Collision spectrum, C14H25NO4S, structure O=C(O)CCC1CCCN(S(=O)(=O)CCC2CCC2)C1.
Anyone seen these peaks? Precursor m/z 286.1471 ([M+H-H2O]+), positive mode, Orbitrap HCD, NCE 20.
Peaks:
strong (>30%): 140.1068
medium (5-30%): 55.0540 190.0643 242.1211 286.1490
weak (<5%): 83.0853 96.0805
